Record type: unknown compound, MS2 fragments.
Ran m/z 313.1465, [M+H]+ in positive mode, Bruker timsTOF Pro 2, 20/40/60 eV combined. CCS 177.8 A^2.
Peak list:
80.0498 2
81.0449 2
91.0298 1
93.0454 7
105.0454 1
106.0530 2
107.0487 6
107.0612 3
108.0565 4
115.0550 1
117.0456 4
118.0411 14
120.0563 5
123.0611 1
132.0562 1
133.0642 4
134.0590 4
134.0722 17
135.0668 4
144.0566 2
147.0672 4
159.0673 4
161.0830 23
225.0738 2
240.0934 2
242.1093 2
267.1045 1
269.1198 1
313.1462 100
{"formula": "C17H17FN4O", "name": "2-(4-fluoro-3-methylphenyl)-4-{7H-pyrrolo[2,3-d]pyrimidin-4-yl}morpholine", "smiles": "Cc1cc(C2CN(c3ncnc4[nH]ccc34)CCO2)ccc1F"}
